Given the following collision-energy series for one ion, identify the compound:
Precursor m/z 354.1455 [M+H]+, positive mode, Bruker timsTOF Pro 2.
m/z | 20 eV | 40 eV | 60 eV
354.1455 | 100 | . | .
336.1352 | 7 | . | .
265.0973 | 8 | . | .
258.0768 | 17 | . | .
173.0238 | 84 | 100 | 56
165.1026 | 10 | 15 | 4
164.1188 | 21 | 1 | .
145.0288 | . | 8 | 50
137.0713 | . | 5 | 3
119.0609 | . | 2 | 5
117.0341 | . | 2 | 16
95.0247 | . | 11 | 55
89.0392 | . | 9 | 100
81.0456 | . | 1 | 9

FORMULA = C19H19N3O4
SMILES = CCn1nccc1C1OCCC1NC(=O)c1coc(=O)c2ccccc12
NAME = N-[(2S,3S)-2-(1-ethyl-1H-pyrazol-5-yl)oxolan-3-yl]-1-oxo-1H-isochromene-4-carboxamide
